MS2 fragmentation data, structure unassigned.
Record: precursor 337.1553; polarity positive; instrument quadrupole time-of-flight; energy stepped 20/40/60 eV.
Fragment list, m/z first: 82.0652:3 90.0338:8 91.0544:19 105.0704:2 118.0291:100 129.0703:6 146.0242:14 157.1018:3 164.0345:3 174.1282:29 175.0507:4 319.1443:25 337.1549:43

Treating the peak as [M+H]+ leaves a neutral of 337.1553 - 1.0073 = 336.1480 Da.
Mass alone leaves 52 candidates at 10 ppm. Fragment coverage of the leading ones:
C20H20N2O3 +1.9 ppm, 100%
C15H21ClN6O +4.4 ppm, 100%
C14H21N6O2P +4.9 ppm, 99%
Rather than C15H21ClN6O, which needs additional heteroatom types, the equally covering C20H20N2O3 is selected (+1.9 ppm, RDBE 12).
Fragment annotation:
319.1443 C20H19N2O2+, loss of water (H2O)
174.1282 C12H16N+, loss of C8H5NO3
146.0242 C8H4NO2+, loss of C12H17NO
118.0291 C7H4NO+, loss of C13H17NO2
91.0544 C7H7+, loss of C13H14N2O3
Our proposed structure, O=C(c1nccc2occc12)N1CCCC(CO)(c2ccccc2)C1, matches the formula C20H20N2O3.
